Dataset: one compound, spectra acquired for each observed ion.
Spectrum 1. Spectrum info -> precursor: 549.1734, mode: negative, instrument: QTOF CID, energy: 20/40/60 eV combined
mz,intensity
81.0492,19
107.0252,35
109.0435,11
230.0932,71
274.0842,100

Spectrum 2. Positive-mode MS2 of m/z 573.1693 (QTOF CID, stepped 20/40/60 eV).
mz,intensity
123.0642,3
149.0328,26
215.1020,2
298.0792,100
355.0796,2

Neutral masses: 275.0903 from 549.1734 as [2M-H]-; 275.0900 from 573.1693 as [2M+Na]+.
Neutral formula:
C13H13N3O4
Major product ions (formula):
from the [2M-H]- precursor, 274.0842 C13H12N3O4-, 230.0932 C12H12N3O2-, 107.0252 C5H3N2O-
Candidate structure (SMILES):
O=C(O)C1c2ccoc2CCN1C(=O)Cc1ccn[nH]1
